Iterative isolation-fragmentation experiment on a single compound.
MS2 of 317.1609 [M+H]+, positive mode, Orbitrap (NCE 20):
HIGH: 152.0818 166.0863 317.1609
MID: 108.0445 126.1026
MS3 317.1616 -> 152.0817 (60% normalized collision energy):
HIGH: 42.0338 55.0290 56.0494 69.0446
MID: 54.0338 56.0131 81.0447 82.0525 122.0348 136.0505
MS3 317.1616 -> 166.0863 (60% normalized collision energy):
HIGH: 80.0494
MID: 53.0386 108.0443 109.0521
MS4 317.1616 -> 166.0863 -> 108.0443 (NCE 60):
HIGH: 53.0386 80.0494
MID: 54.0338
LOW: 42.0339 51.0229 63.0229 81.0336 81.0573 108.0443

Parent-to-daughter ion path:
C16H21N4O3+ -(C9H11NO2)-> C7H10N3O+
C16H21N4O3+ -(C7H9N3O)-> C9H12NO2+ -(C3H6O)-> C6H6NO+
Formula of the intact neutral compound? C16H20N4O3
Translate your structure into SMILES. CCc1nn(C)cc1NC(=O)Nc1ccc2c(c1)OC(C)(C)O2
Identified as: 1-(2,2-dimethyl-1,3-dioxaindan-5-yl)-3-(3-ethyl-1-methyl-1H-pyrazol-4-yl)urea
